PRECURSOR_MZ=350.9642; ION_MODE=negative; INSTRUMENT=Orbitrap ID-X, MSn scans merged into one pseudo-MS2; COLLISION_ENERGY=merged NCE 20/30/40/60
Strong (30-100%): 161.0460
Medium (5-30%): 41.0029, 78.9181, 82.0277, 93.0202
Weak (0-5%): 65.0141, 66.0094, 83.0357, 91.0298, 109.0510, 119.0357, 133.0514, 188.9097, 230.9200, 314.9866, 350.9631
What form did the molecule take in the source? [M-H]-. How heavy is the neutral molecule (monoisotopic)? 351.9727. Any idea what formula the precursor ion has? C13H9BrClN4O-. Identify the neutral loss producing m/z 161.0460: C6H4BrCl. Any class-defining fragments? 78.9181 = bromide. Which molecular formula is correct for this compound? C13H10BrClN4O. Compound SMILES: Clc1cc(Br)ccc1-c1ccc(CNc2ncn[nH]2)o1. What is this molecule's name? N-{[5-(4-bromo-2-chlorophenyl)furan-2-yl]methyl}-1H-1,2,4-triazol-3-amine.
